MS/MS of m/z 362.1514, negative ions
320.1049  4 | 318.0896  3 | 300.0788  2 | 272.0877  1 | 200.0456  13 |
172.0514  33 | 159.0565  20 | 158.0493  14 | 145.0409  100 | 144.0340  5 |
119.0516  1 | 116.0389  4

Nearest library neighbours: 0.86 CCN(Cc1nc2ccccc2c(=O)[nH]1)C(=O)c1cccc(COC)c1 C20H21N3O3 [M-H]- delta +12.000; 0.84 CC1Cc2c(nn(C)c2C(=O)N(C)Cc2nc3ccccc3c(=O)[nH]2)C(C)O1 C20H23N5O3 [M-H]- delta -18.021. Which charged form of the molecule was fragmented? [M-H]-. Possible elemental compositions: C12H23FN7O3P (+0.8 ppm), C21H21N3O3 (+1.1 ppm), C13H22F5N3O3 (+1.5 ppm), C9H27FN7O3PS (-8.5 ppm); 70 CHNOPSFCl formulas within 10 ppm. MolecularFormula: C21H21N3O3. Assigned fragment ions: 200.0456 C10H6N3O2-, 172.0514 C9H6N3O-, 159.0565 C9H7N2O-, 158.0493 C9H6N2O-, 145.0409 C8H5N2O-. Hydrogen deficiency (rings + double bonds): 13. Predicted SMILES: c1cccc2nc(CN(C(=O)c3ccc4c(c3)COC4)C(C)C)[nH]c(=O)c12. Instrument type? Bruker timsTOF Pro 2. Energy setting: 60 eV. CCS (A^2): 190.9.
